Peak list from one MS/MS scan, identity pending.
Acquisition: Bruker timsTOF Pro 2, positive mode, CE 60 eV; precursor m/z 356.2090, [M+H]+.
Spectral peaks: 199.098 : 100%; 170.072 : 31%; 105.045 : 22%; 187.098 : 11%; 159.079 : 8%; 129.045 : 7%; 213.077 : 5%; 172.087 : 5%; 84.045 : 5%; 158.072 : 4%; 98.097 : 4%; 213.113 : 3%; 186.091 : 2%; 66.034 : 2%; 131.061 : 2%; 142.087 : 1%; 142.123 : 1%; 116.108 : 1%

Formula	C19H25N5O2
Groups	amide, pyridine, morpholine, pyrimidine
Smiles	Cc1cc(NCCC(=O)N2CC(C)OC(C)C2)nc(-c2ccncc2)n1
Name	1-(2,6-dimethylmorpholin-4-yl)-3-{[6-methyl-2-(pyridin-4-yl)pyrimidin-4-yl]amino}propan-1-one
